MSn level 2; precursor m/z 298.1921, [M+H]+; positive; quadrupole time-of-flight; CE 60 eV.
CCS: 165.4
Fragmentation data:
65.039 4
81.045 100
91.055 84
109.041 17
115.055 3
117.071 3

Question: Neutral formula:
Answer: C18H23N3O
Question: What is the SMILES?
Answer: CN(C(=O)Cc1ccn[nH]1)C1CCCC1Cc1ccccc1
